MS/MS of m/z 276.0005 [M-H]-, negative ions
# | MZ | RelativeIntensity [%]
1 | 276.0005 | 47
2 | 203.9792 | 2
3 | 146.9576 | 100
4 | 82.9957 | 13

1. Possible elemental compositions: C9H11NO5S2 (-0.3 ppm), C8H9FN3O3PS (-3.1 ppm), C9H9ClFN3O2S (-3.7 ppm), C9H6ClF2N3O3 (+4.3 ppm), C8H6F2N3O4P (+5.0 ppm); 21 CHNOPSFCl formulas within 5 ppm
2. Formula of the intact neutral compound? C9H11NO5S2
3. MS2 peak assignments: 146.9576 C4H3O2S2-, 82.9957 C4H3S-
4. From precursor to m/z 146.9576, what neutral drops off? C5H7NO3
5. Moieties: carboxylic acid; alcohol; sulfonamide; pyrrolidine; thiophene
6. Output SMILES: O=C(O)C1CC(O)CN1S(=O)(=O)c1cccs1
7. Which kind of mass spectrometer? Orbitrap ID-X
8. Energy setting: 20% (normalized)
